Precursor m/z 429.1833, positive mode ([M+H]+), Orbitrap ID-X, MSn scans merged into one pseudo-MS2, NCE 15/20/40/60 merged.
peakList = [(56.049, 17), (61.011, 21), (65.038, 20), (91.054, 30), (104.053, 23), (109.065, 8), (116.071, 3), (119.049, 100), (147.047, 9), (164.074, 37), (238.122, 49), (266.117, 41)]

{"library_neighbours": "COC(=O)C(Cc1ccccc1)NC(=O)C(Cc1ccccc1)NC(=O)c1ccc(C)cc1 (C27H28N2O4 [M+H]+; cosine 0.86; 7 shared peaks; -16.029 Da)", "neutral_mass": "428.1770", "candidate_formulas": "C16H23ClF2N10 (-0.8 ppm), C16H30F5O5P (+2.2 ppm), C23H28N2O4S (-2.2 ppm); 88 CHNOPSFCl formulas within 5 ppm", "formula": "C23H28N2O4S", "precursor_ion": "C23H29N2O4S+", "fragments": "266.117 C17H16NO2+, 238.122 C16H16NO+, 119.049 C8H7O+", "rdbe": "11", "smiles": "COC(=O)C(CCSC)NC(=O)C(Cc1ccccc1)NC(=O)c1ccc(C)cc1"}
